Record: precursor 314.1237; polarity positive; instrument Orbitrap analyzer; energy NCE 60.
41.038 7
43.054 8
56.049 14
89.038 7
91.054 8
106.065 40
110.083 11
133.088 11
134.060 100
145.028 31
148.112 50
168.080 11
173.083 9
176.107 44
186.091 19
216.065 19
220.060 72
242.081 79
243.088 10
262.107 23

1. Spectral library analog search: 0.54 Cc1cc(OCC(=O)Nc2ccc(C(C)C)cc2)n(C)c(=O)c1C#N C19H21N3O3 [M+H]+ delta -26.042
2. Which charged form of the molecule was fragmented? [M+H]+
3. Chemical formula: C15H15N5O3
4. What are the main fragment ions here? 242.081 C14H12NO3+; 186.091 C12H12NO+; 176.107 C11H14NO+; 168.080 C12H10N+; 91.054 C7H7+; 43.054 C3H7+; 41.038 C3H5+
5. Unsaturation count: 11
6. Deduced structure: CC(C)c1ccc2c(c1)c(O)c(C(=O)c1nn[nH]n1)c(=O)n2C
